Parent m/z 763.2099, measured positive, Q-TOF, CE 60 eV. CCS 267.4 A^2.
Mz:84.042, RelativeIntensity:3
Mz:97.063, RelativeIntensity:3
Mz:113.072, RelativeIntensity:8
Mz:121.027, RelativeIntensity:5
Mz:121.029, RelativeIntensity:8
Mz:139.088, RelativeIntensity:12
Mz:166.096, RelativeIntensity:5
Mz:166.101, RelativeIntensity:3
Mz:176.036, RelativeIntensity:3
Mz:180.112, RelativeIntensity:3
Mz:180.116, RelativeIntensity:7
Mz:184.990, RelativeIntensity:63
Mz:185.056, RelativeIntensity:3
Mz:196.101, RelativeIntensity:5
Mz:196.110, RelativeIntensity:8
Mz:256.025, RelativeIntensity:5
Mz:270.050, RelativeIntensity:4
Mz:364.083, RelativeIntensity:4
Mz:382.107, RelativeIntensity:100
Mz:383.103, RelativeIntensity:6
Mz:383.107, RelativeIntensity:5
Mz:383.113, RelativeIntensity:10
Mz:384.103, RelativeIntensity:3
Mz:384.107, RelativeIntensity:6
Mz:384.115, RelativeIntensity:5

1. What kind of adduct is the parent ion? [2M+H]+
2. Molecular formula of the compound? C16H19N3O6S
3. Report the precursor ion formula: C32H39N6O12S2+
4. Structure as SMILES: CC(C)c1nnc(C2CN(S(=O)(=O)c3ccc4c(c3)OCO4)CCO2)o1
